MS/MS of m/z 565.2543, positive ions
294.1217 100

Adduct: [2M+Na]+
Neutral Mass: 271.1321
Formula: C15H17N3O2
Precursor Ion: C30H34N6NaO4+
Fragments: 294.1217 C15H17N3NaO2+
Instrument: Bruker timsTOF Pro 2
Collision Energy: stepped 20/40 eV
Ccs: 246.0
